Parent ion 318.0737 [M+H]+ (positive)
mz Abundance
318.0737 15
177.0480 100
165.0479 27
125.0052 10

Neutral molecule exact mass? 317.0657. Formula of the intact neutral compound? C15H15N3OS2. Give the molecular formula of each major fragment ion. 177.0480 C9H9N2S+, 165.0479 C8H9N2S+, 125.0052 C6H5OS+. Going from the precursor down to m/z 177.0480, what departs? C6H7NOS. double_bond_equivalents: 10. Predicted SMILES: Cc1csc(C(=O)NCc2cc(-c3cccs3)nn2C)c1. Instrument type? Orbitrap ID-X. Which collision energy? NCE 30%.
